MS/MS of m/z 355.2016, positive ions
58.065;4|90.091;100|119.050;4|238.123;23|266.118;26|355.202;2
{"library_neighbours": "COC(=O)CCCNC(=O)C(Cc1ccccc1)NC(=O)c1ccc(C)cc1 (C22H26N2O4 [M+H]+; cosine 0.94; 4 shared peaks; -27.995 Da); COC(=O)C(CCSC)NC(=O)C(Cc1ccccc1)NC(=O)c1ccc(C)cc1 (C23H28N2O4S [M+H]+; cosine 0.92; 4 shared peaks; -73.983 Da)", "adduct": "[M+H]+", "neutral_mass": "354.1943", "candidate_formulas": "C21H26N2O3 (-0.1 ppm), C17H30F3O2P (+2.2 ppm), C14H32ClN4O2P (-2.3 ppm), C18H33ClF2S (-4.6 ppm); 21 CHNOPSFCl formulas within 5 ppm", "formula": "C21H26N2O3", "groups": "amide, methoxy, benzene ring", "smiles": "c1cccc(CC(NC(=O)c2ccc(C)cc2)C(=O)NCCCOC)c1", "instrument": "Orbitrap ID-X", "collision_energy": "NCE 15%"}
